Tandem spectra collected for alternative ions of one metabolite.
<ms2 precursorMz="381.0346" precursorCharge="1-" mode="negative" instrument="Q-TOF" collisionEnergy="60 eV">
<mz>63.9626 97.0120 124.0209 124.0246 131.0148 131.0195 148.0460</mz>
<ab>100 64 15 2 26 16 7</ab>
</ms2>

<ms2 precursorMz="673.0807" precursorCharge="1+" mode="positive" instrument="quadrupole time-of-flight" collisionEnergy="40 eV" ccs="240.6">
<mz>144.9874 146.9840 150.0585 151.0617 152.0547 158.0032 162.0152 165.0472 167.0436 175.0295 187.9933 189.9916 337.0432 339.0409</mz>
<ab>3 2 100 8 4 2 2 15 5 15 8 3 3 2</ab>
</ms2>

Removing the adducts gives 336.0364 from 381.0346 as [M+HCOO]-; 336.0367 from 673.0807 as [2M+H]+.
Q: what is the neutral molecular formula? C12H17ClN2O3S2. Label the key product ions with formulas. from the [M+HCOO]- precursor, 97.0120 C5H5S-; 63.9626 O2S-. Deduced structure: c1cc(Cl)sc1CCNC(=O)NC1CCCS(=O)(=O)C1. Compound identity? 3-[2-(5-chlorothiophen-2-yl)ethyl]-1-(1,1-dioxo-1lambda6-thian-3-yl)urea.
